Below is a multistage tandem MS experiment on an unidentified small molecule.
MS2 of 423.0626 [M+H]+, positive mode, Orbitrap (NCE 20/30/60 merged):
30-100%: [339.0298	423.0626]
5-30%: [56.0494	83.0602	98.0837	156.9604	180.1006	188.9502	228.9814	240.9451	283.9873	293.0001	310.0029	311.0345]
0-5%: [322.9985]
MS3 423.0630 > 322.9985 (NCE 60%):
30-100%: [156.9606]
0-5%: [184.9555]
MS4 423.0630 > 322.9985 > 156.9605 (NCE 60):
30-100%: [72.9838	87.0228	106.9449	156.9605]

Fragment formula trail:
C18H17Cl2N4O4+ -(C4H8N2O)-> C14H9Cl2N2O3+
Anyone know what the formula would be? C18H16Cl2N4O4
Proposed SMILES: Cc1nonc1CN1CCN(C(=O)c2cc(=O)c3cc(Cl)cc(Cl)c3o2)CC1
